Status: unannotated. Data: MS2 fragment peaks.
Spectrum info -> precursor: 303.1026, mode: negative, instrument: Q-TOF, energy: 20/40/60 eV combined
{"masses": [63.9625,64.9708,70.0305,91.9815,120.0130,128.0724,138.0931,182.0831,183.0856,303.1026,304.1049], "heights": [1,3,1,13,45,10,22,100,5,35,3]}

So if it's [M-H]-, the molecule itself is 303.1026 + 1.0073 = 304.1099 Da.
52 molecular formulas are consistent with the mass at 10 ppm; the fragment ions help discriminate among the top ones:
C11H18FN4O3P -0.6 ppm, 97%
C12H20N2O5S +1.9 ppm, 99%
C14H17N4O2P +3.2 ppm, 95%
C8H19F2N4O4P -4.3 ppm, 97%
C10H17FN6O2S -6.2 ppm, 99%
Tied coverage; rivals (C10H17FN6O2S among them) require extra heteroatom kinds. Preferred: C12H20N2O5S, +1.9 ppm, RDBE 4.
Formulas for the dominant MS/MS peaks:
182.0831 C9H12NO3-, loss of C3H7NO2S
138.0931 C8H12NO-, loss of C4H7NO4S
128.0724 C6H10NO2-, loss of C6H9NO3S
120.0130 C3H6NO2S-, loss of C9H13NO3
91.9815 CH2NO2S-, loss of C11H17NO3
Which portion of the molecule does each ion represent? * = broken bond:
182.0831 *CCC(=O)N1CCCC(C(=O)O)C1
138.0931 *CCC(=O)N1CCCC(*)C1
128.0724 *N1CCCC(C(=O)O)C1
120.0130 *N1CCCS1(=O)=O
This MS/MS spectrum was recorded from O=C(O)C1CCCN(C(=O)CCN2CCCS2(=O)=O)C1, which has the formula C12H20N2O5S.
